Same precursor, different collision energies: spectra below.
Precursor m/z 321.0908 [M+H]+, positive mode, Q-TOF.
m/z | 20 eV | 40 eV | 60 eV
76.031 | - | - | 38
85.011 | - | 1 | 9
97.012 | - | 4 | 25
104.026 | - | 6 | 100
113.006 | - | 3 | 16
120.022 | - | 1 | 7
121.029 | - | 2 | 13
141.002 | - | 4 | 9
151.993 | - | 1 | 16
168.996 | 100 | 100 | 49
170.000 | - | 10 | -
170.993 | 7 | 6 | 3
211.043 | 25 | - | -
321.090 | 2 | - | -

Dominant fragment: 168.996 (C7H5O3S+) at low energy, 104.026 (C7H4O+) at high energy.
1. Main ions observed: 211.043 C10H11O3S+; 168.996 C7H5O3S+; 151.993 C7H4O2S+; 113.006 C5H5OS+; 104.026 C7H4O+; 97.012 C5H5S+; 76.031 C6H4+
2. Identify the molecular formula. C15H16N2O4S
3. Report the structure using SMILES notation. S(=O)(=O)(c1ccccc1C(=O)Nc1cccnc1O)C(C)C
